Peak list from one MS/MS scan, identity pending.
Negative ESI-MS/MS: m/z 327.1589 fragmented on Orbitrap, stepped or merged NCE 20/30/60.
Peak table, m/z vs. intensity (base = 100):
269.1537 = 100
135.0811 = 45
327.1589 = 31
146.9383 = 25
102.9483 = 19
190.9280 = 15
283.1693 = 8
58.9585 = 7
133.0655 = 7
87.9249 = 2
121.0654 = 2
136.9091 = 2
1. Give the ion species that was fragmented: [M-H]-
2. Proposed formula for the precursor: C20H23O4-
3. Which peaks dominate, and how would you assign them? 283.1693 C19H23O2-, 269.1537 C18H21O2-, 135.0811 C9H11O-
4. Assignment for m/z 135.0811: C9H11O-
5. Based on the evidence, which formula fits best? C20H24O4
6. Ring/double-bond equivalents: 9
7. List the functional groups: carboxylic acid; phenol; benzene ring
8. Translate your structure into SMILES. Cc1cc(OCC(=O)O)cc(C)c1Cc1ccc(O)c(C(C)C)c1
9. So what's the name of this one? Sobetirome
